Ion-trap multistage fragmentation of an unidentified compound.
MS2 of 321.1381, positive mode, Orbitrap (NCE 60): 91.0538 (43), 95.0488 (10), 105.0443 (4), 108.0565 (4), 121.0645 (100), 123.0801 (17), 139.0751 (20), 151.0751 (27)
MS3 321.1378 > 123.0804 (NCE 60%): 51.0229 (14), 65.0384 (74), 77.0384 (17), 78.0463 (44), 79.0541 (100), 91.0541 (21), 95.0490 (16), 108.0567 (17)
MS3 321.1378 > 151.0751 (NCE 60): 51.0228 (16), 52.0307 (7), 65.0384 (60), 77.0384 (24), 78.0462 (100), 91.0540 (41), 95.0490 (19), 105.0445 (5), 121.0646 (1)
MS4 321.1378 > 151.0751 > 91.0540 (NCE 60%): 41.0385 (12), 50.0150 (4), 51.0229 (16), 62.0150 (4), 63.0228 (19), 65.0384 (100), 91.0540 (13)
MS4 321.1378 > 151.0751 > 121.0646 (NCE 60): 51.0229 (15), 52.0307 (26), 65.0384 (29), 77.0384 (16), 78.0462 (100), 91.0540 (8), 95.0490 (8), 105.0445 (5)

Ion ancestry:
C15H21N4O2S+ -(C7H10N4OS)-> C8H11O+
C15H21N4O2S+ -(C6H10N4S)-> C9H11O2+ -(C2H4O2)-> C7H7+
C15H21N4O2S+ -(C6H10N4S)-> C9H11O2+ -(CH2O)-> C8H9O+
1. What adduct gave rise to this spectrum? [M+H]+
2. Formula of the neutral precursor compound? C15H20N4O2S
3. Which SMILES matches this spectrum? COc1ccc(OC)c(CN2CCN(c3nncs3)CC2)c1
